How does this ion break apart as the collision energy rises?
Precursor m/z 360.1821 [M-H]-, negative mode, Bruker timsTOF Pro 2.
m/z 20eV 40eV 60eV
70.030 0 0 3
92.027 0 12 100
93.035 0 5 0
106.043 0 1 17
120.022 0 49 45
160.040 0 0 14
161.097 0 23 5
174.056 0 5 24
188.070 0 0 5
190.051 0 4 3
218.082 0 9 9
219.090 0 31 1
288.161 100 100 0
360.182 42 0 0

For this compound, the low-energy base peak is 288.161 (C17H22NO3-) and the high-energy base peak is 92.027 (C6H4O-).
1. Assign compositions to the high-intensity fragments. 288.161 C17H22NO3-; 219.090 C12H13NO3-; 174.056 C10H8NO2-; 161.097 C11H13O-; 160.040 C9H6NO2-; 120.022 C7H4O2-; 106.043 C7H6O-; 92.027 C6H4O-
2. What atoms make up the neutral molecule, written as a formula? C20H27NO5
3. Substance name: 3-{1-[4-(cyclopentyloxy)phenyl]-N-(oxan-4-yl)formamido}propanoic acid
4. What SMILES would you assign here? O=C(O)CCN(C(=O)c1ccc(OC2CCCC2)cc1)C1CCOCC1
